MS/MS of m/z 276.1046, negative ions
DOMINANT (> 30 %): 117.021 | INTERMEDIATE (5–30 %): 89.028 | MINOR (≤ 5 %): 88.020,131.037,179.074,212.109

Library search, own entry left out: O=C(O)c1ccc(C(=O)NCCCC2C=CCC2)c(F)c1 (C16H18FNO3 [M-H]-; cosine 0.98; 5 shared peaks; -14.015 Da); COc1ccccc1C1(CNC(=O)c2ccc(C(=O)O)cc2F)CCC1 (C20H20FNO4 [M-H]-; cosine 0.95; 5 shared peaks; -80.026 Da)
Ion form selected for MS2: [M-H]-
What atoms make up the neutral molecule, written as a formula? C15H16FNO3
Which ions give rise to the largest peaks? 117.021 C7H3NO-
SMILES: O=C(O)c1ccc(C(=O)NCC2(C3CC3)CC2)c(F)c1
Instrument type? Bruker timsTOF Pro 2
CE: 40 eV
CCS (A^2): 174.0
